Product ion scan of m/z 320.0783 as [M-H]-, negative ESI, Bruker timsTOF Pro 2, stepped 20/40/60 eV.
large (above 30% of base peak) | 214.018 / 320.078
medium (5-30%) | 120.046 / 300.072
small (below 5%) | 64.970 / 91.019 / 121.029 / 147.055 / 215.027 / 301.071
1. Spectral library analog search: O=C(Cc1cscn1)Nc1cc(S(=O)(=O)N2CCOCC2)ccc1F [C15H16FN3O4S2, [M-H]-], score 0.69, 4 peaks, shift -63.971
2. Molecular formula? C13H17F2NO4S
3. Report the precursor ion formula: C13H16F2NO4S-
4. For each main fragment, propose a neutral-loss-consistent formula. 300.072 C13H15FNO4S-; 214.018 C8H8NO4S-; 120.046 C7H6NO-
5. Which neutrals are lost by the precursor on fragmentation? FH (hydrogen fluoride) to 300.072
6. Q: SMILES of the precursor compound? CC(CC(F)F)CS(=O)(=O)NCc1ccc2c(c1)OCO2
